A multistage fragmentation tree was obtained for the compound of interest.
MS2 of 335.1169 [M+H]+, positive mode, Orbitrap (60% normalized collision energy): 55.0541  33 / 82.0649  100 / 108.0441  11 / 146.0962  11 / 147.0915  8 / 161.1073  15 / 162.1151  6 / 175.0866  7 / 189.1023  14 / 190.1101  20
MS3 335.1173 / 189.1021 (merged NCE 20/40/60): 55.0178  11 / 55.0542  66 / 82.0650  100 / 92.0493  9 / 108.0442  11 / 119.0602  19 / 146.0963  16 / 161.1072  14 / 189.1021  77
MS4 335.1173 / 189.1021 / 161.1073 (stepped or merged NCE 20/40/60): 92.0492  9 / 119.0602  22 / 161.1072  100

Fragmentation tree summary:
C15H19N4O3S+, minus C4H6N2O2S gives C11H13N2O+, minus CO gives C10H13N2+
Q: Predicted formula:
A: C15H18N4O3S
Q: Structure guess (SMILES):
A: Cn1cc(S(=O)(=O)Nc2ccc(N3CCCCC3=O)cc2)cn1
